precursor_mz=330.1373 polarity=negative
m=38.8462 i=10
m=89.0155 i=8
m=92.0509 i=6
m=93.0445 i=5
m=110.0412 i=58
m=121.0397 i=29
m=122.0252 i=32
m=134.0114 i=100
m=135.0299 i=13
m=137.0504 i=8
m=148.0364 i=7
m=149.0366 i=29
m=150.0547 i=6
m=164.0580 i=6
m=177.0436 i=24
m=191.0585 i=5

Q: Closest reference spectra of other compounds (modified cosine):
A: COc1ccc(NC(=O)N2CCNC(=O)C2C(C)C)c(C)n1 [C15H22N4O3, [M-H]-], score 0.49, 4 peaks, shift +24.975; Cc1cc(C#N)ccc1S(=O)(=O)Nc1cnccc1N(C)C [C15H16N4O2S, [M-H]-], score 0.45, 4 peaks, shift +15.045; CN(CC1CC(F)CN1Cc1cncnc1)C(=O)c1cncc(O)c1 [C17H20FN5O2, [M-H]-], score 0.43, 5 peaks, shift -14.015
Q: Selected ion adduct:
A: [M-H]-
Q: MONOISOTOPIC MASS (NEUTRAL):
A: 331.1445
Q: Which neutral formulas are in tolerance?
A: C16H18FN5O2 (+0.4 ppm), C17H22N3O2P (-1.2 ppm), C11H21F4N5S (-2.4 ppm), C11H21N7O3S (+5.8 ppm), C10H20F3N5O4 (-6.5 ppm); 42 CHNOPSFCl formulas within 10 ppm
Q: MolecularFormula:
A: C16H18FN5O2
Q: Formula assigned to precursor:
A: C16H17FN5O2-
Q: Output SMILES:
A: c1cccc(N2CCC(N(C)C(=O)Cc3cnnn3C)C2=O)c1F
Q: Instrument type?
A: Bruker timsTOF Pro 2
Q: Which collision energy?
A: 60 eV
Q: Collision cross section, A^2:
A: 189.1
